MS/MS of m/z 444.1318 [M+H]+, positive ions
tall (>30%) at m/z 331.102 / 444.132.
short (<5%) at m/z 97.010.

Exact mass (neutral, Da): 443.1250
Which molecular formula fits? C21H22FN5OS2
Rings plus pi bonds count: 13
Please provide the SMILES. O=C(CSc1cc(N2CCN(c3ccccc3F)CC2)ncn1)NCc1cccs1
MS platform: Orbitrap ID-X
Which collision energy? 20% (normalized)
